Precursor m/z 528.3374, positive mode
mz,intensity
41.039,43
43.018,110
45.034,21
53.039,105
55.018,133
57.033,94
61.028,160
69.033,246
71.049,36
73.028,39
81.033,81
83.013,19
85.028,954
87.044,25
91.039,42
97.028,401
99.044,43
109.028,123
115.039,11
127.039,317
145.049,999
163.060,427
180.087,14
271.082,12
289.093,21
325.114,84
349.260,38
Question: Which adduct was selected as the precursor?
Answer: [M+NH4]+
Question: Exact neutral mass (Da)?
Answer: 510.3040
Question: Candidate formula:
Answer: C24H46O11
Question: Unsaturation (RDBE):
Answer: 2
Question: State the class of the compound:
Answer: Fatty Acyls / Fatty acyl glycosides
Question: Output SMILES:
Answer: CCCCCCCCCCCCOC1OC(CO)C(OC2OC(CO)C(O)C(O)C2O)C(O)C1O
Question: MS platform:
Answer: Orbitrap ID-X, MSn scans merged into one pseudo-MS2
Question: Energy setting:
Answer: NCE 15/20/40/60 merged
